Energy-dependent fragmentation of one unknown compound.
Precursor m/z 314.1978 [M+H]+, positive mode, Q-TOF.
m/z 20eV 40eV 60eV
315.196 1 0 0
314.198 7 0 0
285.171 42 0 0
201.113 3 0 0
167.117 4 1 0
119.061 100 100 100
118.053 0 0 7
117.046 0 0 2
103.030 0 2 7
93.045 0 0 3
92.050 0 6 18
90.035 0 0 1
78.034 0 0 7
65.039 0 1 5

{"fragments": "285.171 C16H21N4O+; 119.061 C7H7N2+; 92.050 C6H6N+", "formula": "C17H23N5O", "smiles": "Cn1cc(CNCC2CCCOC2c2ccnn2C)cc1C#N", "name": "1-methyl-4-[({[(2R,3S)-2-(1-methyl-1H-pyrazol-5-yl)oxan-3-yl]methyl}amino)methyl]-1H-pyrrole-2-carbonitrile"}
